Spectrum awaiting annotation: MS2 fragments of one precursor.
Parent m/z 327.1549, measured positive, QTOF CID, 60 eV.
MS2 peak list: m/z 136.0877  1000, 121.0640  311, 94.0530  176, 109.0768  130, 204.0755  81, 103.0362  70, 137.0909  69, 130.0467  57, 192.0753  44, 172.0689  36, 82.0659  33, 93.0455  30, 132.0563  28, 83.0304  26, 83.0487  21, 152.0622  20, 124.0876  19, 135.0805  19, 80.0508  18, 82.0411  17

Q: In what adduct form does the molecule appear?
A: [M+H]+
Q: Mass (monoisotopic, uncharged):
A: 326.1467
Q: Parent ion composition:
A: C14H18F3N6+
Q: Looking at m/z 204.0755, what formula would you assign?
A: C8H9F3N3+
Q: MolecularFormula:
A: C14H17F3N6
Q: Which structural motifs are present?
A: aniline nitrogen, pyrimidine, trifluoromethyl
Q: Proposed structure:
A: CCc1cc(NCc2nnc3n2CCC(C(F)(F)F)C3)ncn1
